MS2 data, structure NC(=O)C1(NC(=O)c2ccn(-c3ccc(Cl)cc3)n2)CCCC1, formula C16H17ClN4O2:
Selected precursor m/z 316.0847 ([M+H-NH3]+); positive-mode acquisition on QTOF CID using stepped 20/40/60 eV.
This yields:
	205.0166(100) C10H6ClN2O+
	142.0532(36) C9H6N2+
	288.0913(31) C15H15ClN3O+
	141.0454(9) C9H5N2+
	150.0098(7)
	170.0485(6)
	114.0340(6)
	138.0291(3)
	79.0532(2) C6H7+
	126.0919(2)
	81.0454(2) C4H5N2+
